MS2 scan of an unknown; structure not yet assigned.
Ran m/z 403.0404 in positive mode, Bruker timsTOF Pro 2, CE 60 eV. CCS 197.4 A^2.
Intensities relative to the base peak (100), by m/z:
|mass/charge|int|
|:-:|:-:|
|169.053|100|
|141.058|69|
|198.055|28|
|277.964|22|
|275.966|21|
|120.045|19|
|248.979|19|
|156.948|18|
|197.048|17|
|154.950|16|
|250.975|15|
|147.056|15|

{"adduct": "[M+H]+", "formula": "C17H15BrN4O3", "smiles": "Cc1noc(C(C)NC(=O)c2ccc(Oc3ccc(Br)cc3)nc2)n1"}
